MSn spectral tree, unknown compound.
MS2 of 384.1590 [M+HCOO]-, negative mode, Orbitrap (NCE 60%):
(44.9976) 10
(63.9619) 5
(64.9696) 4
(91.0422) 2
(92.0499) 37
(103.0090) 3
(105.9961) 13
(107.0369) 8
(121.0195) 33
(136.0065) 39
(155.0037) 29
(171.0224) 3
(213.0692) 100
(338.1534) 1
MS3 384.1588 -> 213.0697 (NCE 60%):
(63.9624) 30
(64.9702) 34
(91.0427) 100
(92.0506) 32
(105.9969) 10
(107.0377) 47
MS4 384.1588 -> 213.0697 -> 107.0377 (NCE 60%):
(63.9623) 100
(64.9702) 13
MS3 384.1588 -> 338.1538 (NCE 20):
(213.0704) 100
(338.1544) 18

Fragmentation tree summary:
C17H26N3O5S- -(C8H13NO3)-> C9H13N2O2S- -(C3H8NOS)-> C6H5NO-
C17H26N3O5S- -(CH2O2)-> C16H24N3O3S-
formula	C16H25N3O3S
smiles	CC(C)NS(=O)(=O)c1ccc(NC(=O)NC2CCCCC2)cc1
name	4-{[(cyclohexylamino)carbonyl]amino}-N-isopropylbenzenesulfonamide
